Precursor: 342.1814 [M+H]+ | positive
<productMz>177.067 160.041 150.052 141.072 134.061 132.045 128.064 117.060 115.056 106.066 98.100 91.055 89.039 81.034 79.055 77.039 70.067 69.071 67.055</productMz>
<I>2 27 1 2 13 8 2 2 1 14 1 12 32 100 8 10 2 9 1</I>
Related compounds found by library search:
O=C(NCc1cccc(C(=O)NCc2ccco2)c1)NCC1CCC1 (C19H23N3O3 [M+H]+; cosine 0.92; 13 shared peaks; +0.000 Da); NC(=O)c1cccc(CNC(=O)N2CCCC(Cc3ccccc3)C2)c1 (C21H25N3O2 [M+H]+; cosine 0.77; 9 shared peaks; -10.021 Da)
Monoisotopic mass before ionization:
341.1739
Which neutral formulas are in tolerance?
C19H23N3O3 (+0.5 ppm), C16H30ClF2NS (-4.2 ppm), C12H28FN5OS2 (+6.4 ppm), C7H20F5N9O (+8.9 ppm); 42 CHNOPSFCl formulas within 10 ppm
What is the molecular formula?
C19H23N3O3
Give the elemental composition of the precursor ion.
C19H24N3O3+
Which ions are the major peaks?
160.041 C9H6NO2+, 134.061 C8H8NO+, 106.066 C7H8N+, 91.055 C7H7+, 89.039 C7H5+, 81.034 C5H5O+, 77.039 C6H5+, 69.071 C5H9+
Telltale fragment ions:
91.055 = benzyl/tropylium; 77.039 = phenyl
RDBE:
10
functional_groups:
amide; urea; benzene ring; furan
Structural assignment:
CC1CC(NC(=O)NCc2cccc(C(=O)NCc3ccco3)c2)C1
MS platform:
Bruker timsTOF Pro 2
Collision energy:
60 eV
CCS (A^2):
188.9
